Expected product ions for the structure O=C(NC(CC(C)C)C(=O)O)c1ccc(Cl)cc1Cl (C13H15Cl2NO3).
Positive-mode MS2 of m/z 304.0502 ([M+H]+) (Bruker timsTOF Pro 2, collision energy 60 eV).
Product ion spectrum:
- high, >30%: 108.9840, 144.9611
- mid, 5-30%: 74.0150
Ion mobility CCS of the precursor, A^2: 164.3
